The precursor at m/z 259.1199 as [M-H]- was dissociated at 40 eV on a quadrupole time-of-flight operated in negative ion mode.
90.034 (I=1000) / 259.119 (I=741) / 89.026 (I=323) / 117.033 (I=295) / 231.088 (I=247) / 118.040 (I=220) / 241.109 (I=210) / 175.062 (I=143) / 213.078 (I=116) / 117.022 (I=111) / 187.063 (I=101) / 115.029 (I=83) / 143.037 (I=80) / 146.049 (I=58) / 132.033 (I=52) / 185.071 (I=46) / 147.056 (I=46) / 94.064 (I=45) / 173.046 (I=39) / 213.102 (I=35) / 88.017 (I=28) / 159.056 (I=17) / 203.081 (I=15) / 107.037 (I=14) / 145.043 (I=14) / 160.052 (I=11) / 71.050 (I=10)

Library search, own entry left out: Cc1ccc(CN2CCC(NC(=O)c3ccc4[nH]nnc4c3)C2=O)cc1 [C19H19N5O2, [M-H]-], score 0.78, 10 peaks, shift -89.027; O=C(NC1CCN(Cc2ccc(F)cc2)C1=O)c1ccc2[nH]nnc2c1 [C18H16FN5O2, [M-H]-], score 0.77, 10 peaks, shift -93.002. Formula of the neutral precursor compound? C13H16N4O2. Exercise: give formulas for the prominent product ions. 241.109 C13H13N4O-, 231.088 C11H11N4O2-, 118.040 C6H4N3-. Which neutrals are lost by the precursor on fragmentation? H2O (water) to 241.109; C2H4 (ethylene) to 231.088. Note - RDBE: 8. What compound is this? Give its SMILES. CCC1(O)CCN(C(=O)c2ccc3[nH]nnc3c2)C1.
